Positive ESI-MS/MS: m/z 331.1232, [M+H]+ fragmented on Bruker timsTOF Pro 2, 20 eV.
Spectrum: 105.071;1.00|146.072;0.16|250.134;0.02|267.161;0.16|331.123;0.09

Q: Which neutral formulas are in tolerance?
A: C10H17F3N4O5 (+2.5 ppm), C16H18N4O2S (+2.7 ppm), C15H23ClN2O2S (-2.9 ppm); 69 CHNOPSFCl formulas within 10 ppm
Q: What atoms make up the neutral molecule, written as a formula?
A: C16H18N4O2S
Q: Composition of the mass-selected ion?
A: C16H19N4O2S+
Q: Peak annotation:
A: 146.072 C8H8N3+; 105.071 C8H9+
Q: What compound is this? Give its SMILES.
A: Cc1ccccc1CS(=O)(=O)NCCNc1ncccc1C#N
